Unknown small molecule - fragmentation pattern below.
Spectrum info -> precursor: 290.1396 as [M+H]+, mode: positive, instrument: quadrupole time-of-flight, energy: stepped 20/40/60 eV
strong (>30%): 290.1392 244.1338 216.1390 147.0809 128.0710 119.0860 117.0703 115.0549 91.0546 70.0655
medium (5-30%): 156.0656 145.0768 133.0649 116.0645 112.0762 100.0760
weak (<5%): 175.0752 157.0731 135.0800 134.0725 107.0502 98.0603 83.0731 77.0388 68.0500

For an [M+H]+ ion, the uncharged species has mass 290.1396 - 1.0073 = 289.1323 Da.
Exam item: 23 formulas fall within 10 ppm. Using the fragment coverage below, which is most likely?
C16H19NO4 +3.2 ppm, 96%
C14H16FN5O -5.4 ppm, 93%
C9H16FN7O3 +8.5 ppm, 88%
m/z 156.0656 unexplained by C14H16FN5O; explained by C16H19NO4 as C7H10NO3+.
best_formula=C16H19NO4 ppm_error=+3.2 rdbe=8
Explaining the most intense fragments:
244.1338 C15H18NO2+, loss of formic acid (or H2O + CO) (CH2O2)
147.0809 C10H11O+, loss of C6H9NO3
117.0703 C9H9+, loss of C7H11NO4
115.0549 C9H7+, loss of C7H13NO4
91.0546 C7H7+, loss of C9H13NO4; benzyl/tropylium
Each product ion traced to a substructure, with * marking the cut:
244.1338 *C1CCCN1C(=O)COc1ccc2c(c1)CCC2
147.0809 *COc1ccc2c(c1)CCC2
117.0703 *c1ccc2c(c1)CCC2
115.0549 *c1ccc2c(c1)CCC2
The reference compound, O=C(O)C1CCCN1C(=O)COc1ccc2c(c1)CCC2, has the formula C16H19NO4.
Configuration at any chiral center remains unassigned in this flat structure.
